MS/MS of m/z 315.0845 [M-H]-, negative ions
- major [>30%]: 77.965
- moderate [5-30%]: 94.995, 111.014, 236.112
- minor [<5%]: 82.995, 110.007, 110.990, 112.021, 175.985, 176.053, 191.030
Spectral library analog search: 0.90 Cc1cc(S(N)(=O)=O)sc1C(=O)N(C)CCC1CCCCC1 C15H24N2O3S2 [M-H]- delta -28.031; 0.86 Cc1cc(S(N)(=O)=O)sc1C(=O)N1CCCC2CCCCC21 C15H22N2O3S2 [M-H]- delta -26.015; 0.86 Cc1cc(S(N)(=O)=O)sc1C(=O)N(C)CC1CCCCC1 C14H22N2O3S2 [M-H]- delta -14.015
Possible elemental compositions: C13H12N6O4 (-0.7 ppm), C13H20N2O3S2 (+0.8 ppm), C24H12O (+9.4 ppm); 65 CHNOPSFCl formulas within 10 ppm
What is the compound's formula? C13H20N2O3S2
Formula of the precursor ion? C13H19N2O3S2-
Which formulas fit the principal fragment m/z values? 236.112 C13H18NOS-; 175.985 C5H6NO2S2-; 112.021 C5H6NS-; 110.007 C5H4NS-; 94.995 C5H3S-; 77.965 NO2S-
Present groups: amide, sulfonamide, pyrrolidine, thiophene
Record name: 5-(3-ethyl-3-methylpyrrolidine-1-carbonyl)-4-methylthiophene-2-sulfonamide
Inferred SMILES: CCC1(C)CCN(C(=O)c2sc(S(N)(=O)=O)cc2C)C1
Instrument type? Bruker timsTOF Pro 2
Which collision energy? 60 eV
CCS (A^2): 178.5
